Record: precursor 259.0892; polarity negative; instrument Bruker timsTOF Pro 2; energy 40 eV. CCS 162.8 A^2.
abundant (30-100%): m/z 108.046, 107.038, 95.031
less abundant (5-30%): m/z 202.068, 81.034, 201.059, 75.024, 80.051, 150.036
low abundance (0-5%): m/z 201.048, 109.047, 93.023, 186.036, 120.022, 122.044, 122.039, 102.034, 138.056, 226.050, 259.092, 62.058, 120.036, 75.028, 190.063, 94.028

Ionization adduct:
[M-H]-
For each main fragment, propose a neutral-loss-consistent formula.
150.036 C8H5FNO-, 108.046 C6H6NO-, 107.038 C6H5NO-, 95.031 C6H4F-, 75.024 C6H3-
Assigned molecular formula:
C14H13FN2O2
double_bond_equivalents:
9
Contained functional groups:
amide; benzene ring; pyridine; aryl fluoride
2D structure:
c1ccc(F)cc1CNC(=O)c1ccc(=O)n(C)c1
